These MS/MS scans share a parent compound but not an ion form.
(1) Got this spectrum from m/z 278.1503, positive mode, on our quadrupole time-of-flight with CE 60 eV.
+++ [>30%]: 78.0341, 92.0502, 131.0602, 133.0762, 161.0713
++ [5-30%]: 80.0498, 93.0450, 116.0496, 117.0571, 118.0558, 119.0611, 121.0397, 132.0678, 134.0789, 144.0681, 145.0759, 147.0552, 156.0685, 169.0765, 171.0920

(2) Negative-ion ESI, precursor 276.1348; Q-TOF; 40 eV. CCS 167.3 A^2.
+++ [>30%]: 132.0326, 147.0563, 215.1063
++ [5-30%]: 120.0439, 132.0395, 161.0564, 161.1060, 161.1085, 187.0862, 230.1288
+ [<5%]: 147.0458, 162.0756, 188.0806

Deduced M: 277.1430 from 278.1503 as [M+H]+, 277.1421 from 276.1348 as [M-H]-.
- Formula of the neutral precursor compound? C14H19N3O3
- Label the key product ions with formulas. from the [M+H]+ precursor, 171.0920 C11H11N2+; 161.0713 C9H9N2O+; 133.0762 C8H9N2+; 131.0602 C8H7N2+; 78.0341 C5H4N+
- SMILES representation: CC(NC(=O)c1cccnc1N1CCCCC1)C(=O)O
- Structure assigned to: (2S)-2-{[2-(piperidin-1-yl)pyridin-3-yl]formamido}propanoic acid
